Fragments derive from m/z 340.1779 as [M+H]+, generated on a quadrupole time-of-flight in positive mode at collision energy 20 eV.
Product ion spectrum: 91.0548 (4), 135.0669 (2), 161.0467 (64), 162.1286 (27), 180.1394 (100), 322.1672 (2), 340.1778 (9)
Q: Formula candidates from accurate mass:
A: C12H27Cl2N7 (+0.4 ppm), C9H23FN9O2P (+2.9 ppm), C18H21N5O2 (+3.2 ppm), C10H26ClN9S (-4.2 ppm), C23H21N3 (-8.6 ppm); 31 CHNOPSFCl formulas within 10 ppm
Q: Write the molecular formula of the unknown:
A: C18H21N5O2
Q: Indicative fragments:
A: 91.0548 = benzyl/tropylium
Q: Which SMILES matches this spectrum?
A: CC(C)(O)CN(Cc1ccccc1)C(=O)Nc1nnc2ccccn12
